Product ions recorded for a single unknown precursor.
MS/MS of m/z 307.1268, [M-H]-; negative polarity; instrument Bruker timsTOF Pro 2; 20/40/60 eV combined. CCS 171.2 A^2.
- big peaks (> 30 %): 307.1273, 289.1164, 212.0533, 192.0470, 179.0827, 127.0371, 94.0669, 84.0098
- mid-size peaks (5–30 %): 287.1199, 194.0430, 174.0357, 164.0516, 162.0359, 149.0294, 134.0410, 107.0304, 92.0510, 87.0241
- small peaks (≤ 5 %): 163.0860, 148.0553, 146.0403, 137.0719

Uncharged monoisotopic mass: 308.1336. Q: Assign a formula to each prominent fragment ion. 192.0470 C10H7FNO2-; 179.0827 C9H11N2O2-; 127.0371 C7H5F2-. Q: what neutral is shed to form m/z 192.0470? C6H10FN. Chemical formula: C16H18F2N2O2. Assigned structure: N#CC1(C(=O)NCC(O)Cc2ccc(F)cc2F)CCCC1.
